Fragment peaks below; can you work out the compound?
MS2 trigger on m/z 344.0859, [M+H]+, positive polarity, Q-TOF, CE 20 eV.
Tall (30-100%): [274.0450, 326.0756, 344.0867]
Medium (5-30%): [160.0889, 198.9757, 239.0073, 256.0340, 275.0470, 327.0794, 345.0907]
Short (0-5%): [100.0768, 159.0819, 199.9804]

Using [M+H]+, the arithmetic 344.0859 - 1.0073 gives 343.0786 Da for M.
Allowing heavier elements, C15H22BrNO3 fits at +0.9 ppm (RDBE 5).
Interpretation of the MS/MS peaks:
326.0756 C15H21BrNO2+, loss of water (H2O)
274.0450 C11H17BrNO2+, loss of C4H6O
256.0340 C11H15BrNO+, loss of C4H8O2
239.0073 C11H12BrO+, loss of C4H11NO2
198.9757 C8H8BrO+, loss of C7H15NO2
160.0889 C11H12O+, loss of C4H11BrNO2
Result: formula C15H22BrNO3, SMILES c1cc(CC(CO)CNC(=O)CCC)cc(Br)c1OC
